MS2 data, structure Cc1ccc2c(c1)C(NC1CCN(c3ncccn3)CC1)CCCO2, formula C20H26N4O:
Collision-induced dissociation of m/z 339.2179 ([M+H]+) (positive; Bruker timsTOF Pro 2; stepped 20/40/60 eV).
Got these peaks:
**dominant [30-100%]** 161.098
**intermediate [5-30%]** 105.071 146.073 133.102 121.066 179.130
**minor [0-5%]** 133.066 131.050 128.063 145.065 91.055
